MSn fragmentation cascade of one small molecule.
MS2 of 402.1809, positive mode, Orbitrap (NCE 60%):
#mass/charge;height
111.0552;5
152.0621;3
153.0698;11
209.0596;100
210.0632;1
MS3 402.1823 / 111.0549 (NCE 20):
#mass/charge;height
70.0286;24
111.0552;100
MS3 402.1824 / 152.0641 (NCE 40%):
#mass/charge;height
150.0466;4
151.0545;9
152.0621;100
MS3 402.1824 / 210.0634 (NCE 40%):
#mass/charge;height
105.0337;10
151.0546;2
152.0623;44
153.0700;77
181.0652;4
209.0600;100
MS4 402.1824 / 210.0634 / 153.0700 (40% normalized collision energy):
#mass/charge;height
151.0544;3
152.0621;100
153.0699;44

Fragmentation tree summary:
C24H24N3O3+, minus C19H17NO2 gives C5H7N2O+
Which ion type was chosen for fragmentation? [M+H]+. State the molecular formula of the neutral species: C24H23N3O3. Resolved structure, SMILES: Cc1nccc(OC2CCN(C(=O)c3ccccc3C(=O)c3ccccc3)CC2)n1.
